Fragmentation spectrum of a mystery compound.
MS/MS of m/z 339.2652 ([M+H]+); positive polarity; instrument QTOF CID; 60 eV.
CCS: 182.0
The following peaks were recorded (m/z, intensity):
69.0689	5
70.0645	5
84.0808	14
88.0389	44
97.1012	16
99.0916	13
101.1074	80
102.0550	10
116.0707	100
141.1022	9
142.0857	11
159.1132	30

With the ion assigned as [M+H]+, the free molecule has mass 339.2652 - 1.0073 = 338.2579.
With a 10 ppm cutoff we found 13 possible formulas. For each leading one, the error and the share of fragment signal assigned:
C12H34N8OS +0.9 ppm, 36%
C19H34N2O3 +2.9 ppm, 94%
C17H31FN6 -4.4 ppm, 36%
C13H35N6O2P +5.9 ppm, 94%
C12H31FN8O2 +7.5 ppm, 91%
Coverage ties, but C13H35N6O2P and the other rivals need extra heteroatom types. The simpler C19H34N2O3 is right (+2.9 ppm; RDBE 4).
Main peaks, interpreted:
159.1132 C7H15N2O2+, loss of C12H20O
116.0707 C5H10NO2+, loss of C14H25NO
101.1074 C5H13N2+, loss of C14H22O3
99.0916 C5H11N2+, loss of C14H24O3
97.1012 C7H13+, loss of C12H22N2O3
88.0389 C3H6NO2+, loss of C16H29NO
84.0808 C5H10N+, loss of C14H25NO3
The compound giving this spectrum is 2,2-dimethyl-1-(4-{2-[(2-methylcyclohexyl)oxy]acetyl}-1,4-diazepan-1-yl)propan-1-one, C19H34N2O3, SMILES CC(C)(C)C(=O)N1CCCN(C(=O)COC2CCCCC2C)CC1.
